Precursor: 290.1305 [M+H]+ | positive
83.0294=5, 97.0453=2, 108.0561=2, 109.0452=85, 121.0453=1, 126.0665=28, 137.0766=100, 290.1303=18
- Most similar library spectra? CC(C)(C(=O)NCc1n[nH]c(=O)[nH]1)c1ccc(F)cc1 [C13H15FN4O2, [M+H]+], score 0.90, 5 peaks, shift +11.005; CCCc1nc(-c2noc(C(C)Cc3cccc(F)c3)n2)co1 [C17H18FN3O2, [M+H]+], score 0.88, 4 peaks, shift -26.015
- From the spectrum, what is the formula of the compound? C15H16FN3O2
- PRECURSOR_FORMULA: C15H17FN3O2+
- Label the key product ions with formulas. 137.0766 C9H10F+; 126.0665 C5H8N3O+; 109.0452 C7H6F+
- Which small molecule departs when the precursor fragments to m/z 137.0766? C6H7N3O2
- Can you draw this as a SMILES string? Cc1cc(NC(=O)C(C)(C)c2ccc(F)cc2)nc(=O)[nH]1
- Which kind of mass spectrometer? Bruker timsTOF Pro 2
- Energy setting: 20/40/60 eV combined
- Collision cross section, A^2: 169.2
